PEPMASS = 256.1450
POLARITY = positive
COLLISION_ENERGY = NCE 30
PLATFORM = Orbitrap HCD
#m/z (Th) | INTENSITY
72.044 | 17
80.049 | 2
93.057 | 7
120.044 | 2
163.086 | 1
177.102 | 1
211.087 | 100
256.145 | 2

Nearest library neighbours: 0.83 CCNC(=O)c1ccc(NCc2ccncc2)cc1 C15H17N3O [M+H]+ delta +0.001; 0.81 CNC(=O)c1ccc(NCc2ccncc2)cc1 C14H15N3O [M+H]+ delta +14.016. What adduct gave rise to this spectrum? [M+H]+. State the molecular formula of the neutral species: C15H17N3O. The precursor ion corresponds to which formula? C15H18N3O+. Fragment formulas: 211.087 C13H11N2O+; 93.057 C6H7N+; 72.044 C3H6NO+. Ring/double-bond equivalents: 9. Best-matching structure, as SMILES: c1(C(=O)N(C)C)ccc(NCc2ccncc2)cc1.
